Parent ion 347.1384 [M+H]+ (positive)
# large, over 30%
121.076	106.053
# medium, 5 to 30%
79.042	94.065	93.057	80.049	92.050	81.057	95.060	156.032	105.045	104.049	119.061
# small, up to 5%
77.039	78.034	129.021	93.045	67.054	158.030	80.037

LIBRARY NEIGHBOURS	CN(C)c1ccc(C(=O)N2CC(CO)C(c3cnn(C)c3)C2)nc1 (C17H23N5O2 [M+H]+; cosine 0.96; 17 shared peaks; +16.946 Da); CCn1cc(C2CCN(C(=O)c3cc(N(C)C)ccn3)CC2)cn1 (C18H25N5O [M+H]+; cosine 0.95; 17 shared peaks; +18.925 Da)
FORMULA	C16H19ClN6O
FRAGMENTS	156.032 C6H7ClN3+; 121.076 C7H9N2+; 106.053 C6H6N2+; 95.060 C5H7N2+; 92.050 C6H6N+; 81.057 C5H7N+; 80.049 C5H6N+; 79.042 C5H5N+
GROUPS	amide; pyridine; piperazine; pyrimidine; aryl chloride
SMILES	CN(C)c1ccnc(C(=O)N2CCN(c3ncncc3Cl)CC2)c1
INSTRUMENT	Bruker timsTOF Pro 2
COLLISION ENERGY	60 eV
CCS	180.2
